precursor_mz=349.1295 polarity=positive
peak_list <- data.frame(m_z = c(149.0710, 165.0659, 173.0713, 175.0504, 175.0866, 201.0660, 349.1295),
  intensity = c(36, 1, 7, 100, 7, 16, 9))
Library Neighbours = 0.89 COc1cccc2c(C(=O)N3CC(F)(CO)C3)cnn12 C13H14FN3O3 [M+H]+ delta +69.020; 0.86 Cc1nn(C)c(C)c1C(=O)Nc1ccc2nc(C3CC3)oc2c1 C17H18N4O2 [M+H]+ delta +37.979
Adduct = [M+H]+
Formula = C19H16N4O3
Precursor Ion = C19H17N4O3+
Fragments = 201.0660 C11H9N2O2+; 175.0866 C10H11N2O+; 175.0504 C9H7N2O2+; 173.0713 C10H9N2O+; 149.0710 C8H9N2O+
Smiles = c1(C(=O)Nc2ccc(C)c(-c3ncco3)c2)ccc2[nH]c(=O)n(C)c2c1
Instrument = Orbitrap ID-X
Collision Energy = NCE 30%
